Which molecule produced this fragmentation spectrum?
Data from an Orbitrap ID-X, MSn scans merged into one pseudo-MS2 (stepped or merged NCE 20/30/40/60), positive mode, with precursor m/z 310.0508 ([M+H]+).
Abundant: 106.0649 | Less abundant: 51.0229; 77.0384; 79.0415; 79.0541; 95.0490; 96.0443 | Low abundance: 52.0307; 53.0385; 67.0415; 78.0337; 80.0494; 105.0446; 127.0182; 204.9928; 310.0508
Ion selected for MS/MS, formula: C14H14Cl2N3O+. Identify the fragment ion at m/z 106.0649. C7H8N+. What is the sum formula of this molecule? C14H13Cl2N3O. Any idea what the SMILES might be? O=C(NCCc1ccncc1)Nc1ccc(Cl)c(Cl)c1. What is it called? N-(3,4-dichlorophenyl)-N'-[2-(4-pyridinyl)ethyl]urea.
